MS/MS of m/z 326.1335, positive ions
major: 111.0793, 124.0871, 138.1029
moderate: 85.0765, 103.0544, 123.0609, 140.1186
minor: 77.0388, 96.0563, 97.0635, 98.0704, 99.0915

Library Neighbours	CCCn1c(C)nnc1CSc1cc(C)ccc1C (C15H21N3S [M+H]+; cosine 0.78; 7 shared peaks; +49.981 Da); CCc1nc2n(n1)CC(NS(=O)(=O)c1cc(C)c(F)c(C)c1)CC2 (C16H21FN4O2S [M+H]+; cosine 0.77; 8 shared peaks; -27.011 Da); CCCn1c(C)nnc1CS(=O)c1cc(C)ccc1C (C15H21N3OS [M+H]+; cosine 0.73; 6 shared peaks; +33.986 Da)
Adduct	[M+H]+
Formula	C15H20FN3O2S
Smiles	CC(C)c1nnc(CS(=O)(=O)C(C)c2ccc(F)cc2)n1C
Instrument	Bruker timsTOF Pro 2
Collision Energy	60 eV
Ccs	174.4
